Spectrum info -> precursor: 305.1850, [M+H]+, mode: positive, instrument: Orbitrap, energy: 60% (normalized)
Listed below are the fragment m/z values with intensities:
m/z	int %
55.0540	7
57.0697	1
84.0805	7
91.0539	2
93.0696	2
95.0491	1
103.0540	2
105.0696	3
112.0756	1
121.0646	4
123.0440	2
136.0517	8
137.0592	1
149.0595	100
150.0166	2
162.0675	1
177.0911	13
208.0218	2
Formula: C17H24N2O3
Fragments: 177.0911 C11H13O2+, 149.0595 C9H9O2+, 136.0517 C8H8O2+, 121.0646 C8H9O+, 84.0805 C5H10N+, 55.0540 C4H7+
Rdbe: 7
Groups: amide; secondary amine; benzene ring; piperidine
Smiles: N1CCCC(C(=O)NC(CC)c2ccc3c(c2)OCCO3)C1
